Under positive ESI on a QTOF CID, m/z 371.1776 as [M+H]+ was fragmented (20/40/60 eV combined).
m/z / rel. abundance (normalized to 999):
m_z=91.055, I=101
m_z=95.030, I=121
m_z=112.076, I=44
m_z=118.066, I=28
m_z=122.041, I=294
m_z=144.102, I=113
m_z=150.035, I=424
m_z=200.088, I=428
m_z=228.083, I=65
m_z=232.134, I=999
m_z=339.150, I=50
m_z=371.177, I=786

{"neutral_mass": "370.1693", "precursor_ion": "C21H24FN2O3+", "diagnostic_ions": "91.055 = benzyl/tropylium", "formula": "C21H23FN2O3", "groups": "ester, amide, methoxy, tertiary amine, benzene ring, piperidine, aryl fluoride", "smiles": "COC(=O)C1CCN(C(C(=O)Nc2ccc(F)cc2)c2ccccc2)CC1"}
